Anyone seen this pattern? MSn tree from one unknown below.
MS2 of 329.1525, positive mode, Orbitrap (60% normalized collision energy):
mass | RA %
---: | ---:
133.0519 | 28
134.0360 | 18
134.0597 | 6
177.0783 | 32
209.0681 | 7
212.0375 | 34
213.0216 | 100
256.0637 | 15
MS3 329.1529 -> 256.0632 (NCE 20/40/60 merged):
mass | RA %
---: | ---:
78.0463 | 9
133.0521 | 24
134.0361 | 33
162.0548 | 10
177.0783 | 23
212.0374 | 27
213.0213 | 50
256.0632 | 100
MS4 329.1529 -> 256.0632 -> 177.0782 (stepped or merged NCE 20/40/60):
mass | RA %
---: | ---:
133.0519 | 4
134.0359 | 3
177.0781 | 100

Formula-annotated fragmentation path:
C15H25N2O4S+ -(C4H11N)-> C11H14NO4S+ -(CH3O2S)-> C10H11NO2+
ADDUCT: [M+H]+
FORMULA: C15H24N2O4S
CLASS: Benzenesulfonyl compounds
SMILES: CCN(CC)CCNC(=O)c1cc(S(C)(=O)=O)ccc1OC
NAME: tiapride
